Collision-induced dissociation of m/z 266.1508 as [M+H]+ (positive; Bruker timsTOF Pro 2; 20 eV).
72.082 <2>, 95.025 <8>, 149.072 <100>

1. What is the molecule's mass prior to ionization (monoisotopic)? 265.1426
2. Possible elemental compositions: C13H19N3O3 (+3.3 ppm), C12H24ClNO3 (-3.6 ppm), C13H19F4N (-6.9 ppm), C13H22ClF2N (+10.0 ppm); 11 CHNOPSFCl formulas within 10 ppm
3. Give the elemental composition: C13H19N3O3
4. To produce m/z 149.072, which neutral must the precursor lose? C5H11NO2
5. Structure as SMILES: CCN(C(=O)c1cnn(CC2CC2)c1)C(C)C(=O)O
